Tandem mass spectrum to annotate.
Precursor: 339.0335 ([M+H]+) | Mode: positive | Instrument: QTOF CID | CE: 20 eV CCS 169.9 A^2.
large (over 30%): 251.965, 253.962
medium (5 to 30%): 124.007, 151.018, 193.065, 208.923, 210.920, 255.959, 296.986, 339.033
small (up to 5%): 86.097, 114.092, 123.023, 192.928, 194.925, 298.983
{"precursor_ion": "C12H17Cl2N2O3S+", "fragments": "296.986 C9H11Cl2N2O3S+; 251.965 C8H8Cl2NO2S+; 208.923 C6H3Cl2O2S+; 193.065 C6H13N2O3S+; 192.928 C6H3Cl2OS+; 86.097 C5H12N+", "neutral_losses": "C3H6 (propene) to 296.986", "formula": "C12H16Cl2N2O3S", "rdbe": "5", "groups": "amide; sulfonamide; benzene ring; aryl chloride", "name": "2-(2,6-dichlorobenzenesulfonamido)-N-(propan-2-yl)propanamide", "smiles": "CC(C)NC(=O)C(C)NS(=O)(=O)c1c(Cl)cccc1Cl"}
